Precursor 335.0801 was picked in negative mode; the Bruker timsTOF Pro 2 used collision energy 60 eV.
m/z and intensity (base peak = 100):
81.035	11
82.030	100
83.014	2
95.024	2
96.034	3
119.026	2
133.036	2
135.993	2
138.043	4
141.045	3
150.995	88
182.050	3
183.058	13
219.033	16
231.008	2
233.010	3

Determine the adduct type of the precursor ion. [M-H]-. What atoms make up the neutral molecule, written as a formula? C16H17ClN2O4. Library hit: ethyl 2-(4-chlorophenyl)-2-[2-(5-methyl-1,2-oxazol-3-yl)acetamido]acetate. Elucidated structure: CCOC(=O)C(NC(=O)Cc1cc(C)on1)c1ccc(Cl)cc1.
